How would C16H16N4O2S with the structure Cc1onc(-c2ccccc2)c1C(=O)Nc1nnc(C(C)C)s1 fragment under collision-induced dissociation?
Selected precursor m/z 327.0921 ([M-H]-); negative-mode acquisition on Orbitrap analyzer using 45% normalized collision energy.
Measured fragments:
30-100%: m/z 226.0619
5-30%: m/z 41.0141 57.9752 72.9861 142.0440 [C5H8N3S-] 158.0607 [C10H8NO-] 184.0399 [C11H6NO2-] 202.0506
0-5%: m/z 79.0297 [C4H3N2-] 154.9917 327.0926 [C16H15N4O2S-]
